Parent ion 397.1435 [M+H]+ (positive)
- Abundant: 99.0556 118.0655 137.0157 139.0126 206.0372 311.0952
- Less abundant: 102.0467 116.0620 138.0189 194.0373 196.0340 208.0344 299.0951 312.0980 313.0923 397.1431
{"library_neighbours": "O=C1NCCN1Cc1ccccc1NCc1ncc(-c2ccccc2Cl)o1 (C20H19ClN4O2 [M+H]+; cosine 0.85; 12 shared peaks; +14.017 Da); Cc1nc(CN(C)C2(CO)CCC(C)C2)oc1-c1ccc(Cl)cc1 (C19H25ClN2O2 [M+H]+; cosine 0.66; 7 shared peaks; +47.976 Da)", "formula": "C21H21ClN4O2", "fragments": "311.0952 C18H16ClN2O+; 206.0372 C11H9ClNO+; 118.0655 C8H8N+", "smiles": "Cc1nc(CNc2ccccc2CN2CCNC2=O)oc1-c1ccc(Cl)cc1", "instrument": "Bruker timsTOF Pro 2", "collision_energy": "20/40/60 eV combined", "ccs": "196.8"}
